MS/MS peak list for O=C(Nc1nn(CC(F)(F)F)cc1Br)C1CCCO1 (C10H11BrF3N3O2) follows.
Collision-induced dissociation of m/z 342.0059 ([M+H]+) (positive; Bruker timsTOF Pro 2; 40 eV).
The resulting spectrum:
strong (>30%): 71.051 243.970 253.955
medium (5-30%): 165.051 173.967 189.949 199.945 202.061 269.949 323.996
weak (<5%): 134.071 160.958 216.072 296.000
